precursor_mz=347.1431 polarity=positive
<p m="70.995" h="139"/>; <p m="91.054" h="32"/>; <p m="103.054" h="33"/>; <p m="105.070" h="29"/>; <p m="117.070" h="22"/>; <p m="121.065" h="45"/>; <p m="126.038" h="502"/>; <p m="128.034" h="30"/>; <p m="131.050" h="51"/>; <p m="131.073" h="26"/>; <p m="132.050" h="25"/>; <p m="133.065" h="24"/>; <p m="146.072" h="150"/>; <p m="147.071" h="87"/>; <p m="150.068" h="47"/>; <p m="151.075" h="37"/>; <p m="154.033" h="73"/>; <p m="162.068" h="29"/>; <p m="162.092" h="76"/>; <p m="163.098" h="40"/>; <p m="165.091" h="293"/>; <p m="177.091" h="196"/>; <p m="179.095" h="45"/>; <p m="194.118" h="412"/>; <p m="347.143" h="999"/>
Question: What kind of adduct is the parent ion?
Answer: [M+H]+
Question: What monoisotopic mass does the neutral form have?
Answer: 346.1351
Question: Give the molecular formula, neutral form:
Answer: C18H22N2O3S
Question: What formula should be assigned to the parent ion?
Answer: C18H23N2O3S+
Question: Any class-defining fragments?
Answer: 121.065 = methoxybenzyl
Question: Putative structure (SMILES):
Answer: c1sc(CC)nc1CC(=O)N1CCc2cc(OC)c(OC)cc2C1
Question: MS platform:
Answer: Bruker timsTOF Pro 2
Question: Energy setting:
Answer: stepped 20/40/60 eV
Question: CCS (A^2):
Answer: 189.7
